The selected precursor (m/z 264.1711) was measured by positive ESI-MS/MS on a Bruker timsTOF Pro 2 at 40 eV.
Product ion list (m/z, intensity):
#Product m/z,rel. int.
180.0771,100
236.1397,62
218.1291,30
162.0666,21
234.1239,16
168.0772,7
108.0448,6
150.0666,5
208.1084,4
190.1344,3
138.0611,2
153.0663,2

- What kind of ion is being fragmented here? [M+H]+
- Best-fit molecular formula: C14H21N3O2
- Structural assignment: CCOC(=O)c1c(C)nc(N2CCC(C)C2)nc1C
